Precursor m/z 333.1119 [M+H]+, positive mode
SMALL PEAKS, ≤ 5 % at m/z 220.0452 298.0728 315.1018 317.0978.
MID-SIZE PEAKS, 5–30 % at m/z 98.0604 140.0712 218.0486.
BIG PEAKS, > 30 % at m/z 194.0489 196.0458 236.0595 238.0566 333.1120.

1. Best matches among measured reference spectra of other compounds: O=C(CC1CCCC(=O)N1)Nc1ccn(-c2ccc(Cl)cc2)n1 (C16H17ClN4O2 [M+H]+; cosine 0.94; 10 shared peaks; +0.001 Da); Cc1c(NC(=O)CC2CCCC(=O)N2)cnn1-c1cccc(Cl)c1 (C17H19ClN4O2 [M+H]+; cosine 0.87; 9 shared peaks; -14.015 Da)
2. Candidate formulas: C16H17ClN4O2 (+1.9 ppm), C13H21Cl2F3N2 (+3.7 ppm), C9H19F2N4O5P (-4.5 ppm), C14H16ClF3N4 (+9.2 ppm); 81 CHNOPSFCl formulas within 10 ppm
3. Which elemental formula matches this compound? C16H17ClN4O2
4. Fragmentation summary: 236.0595 C11H11ClN3O+; 218.0486 C11H9ClN3+; 194.0489 C9H9ClN3+; 140.0712 C7H10NO2+; 98.0604 C5H8NO+
5. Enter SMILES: O=C(CC1CCCC(=O)N1)Nc1ccn(-c2ccccc2Cl)n1
6. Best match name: N-[1-(2-chlorophenyl)-1H-pyrazol-3-yl]-2-(6-oxopiperidin-2-yl)acetamide
7. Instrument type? Bruker timsTOF Pro 2
8. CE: 20 eV
9. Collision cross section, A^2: 172.9
